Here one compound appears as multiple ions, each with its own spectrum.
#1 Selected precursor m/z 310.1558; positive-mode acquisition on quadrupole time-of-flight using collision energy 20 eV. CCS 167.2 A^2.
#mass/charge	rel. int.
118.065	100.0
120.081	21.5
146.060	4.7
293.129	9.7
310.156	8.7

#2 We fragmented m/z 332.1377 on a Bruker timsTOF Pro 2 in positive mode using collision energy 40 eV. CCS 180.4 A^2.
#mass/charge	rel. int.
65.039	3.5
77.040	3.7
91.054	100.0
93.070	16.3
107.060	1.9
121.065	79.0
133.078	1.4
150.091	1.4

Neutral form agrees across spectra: 309.1485 from 310.1558 as [M+H]+, 309.1485 from 332.1377 as [M+Na]+.
Top-ranked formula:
C18H19N3O2
Key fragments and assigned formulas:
from the [M+Na]+ precursor, 121.065 C8H9O+; 93.070 C7H9+; 91.054 C7H7+; 77.040 C6H5+
Canonical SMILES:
NC(=O)c1cccc(CCNC(=O)N2Cc3ccccc3C2)c1
